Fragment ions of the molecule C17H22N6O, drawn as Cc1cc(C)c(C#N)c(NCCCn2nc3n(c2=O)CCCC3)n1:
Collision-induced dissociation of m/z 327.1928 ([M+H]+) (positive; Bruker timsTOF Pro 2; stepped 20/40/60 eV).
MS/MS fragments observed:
152.0825, 100 = C7H10N3O+; 327.1932, 85 = C17H23N6O+; 180.1140, 55 = C9H14N3O+; 82.0653, 18; 160.0875, 9 = C9H10N3+; 188.1183, 5 = C11H14N3+
Collision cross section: 181.3
